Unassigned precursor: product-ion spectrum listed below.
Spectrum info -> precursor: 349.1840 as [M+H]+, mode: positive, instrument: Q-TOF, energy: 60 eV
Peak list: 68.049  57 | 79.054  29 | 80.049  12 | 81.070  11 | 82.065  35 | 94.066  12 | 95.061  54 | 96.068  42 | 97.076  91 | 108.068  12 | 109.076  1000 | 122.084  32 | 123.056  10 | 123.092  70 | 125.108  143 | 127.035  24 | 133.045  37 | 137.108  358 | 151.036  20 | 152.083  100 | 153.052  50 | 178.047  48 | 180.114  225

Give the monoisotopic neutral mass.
348.1762
Neutral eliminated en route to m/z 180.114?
C9H9F2N
From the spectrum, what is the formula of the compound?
C18H22F2N4O
Structure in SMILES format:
C(NC(=O)N1CCc2c(F)cc(F)cc2C1)c1c(C)nn(CC)c1C
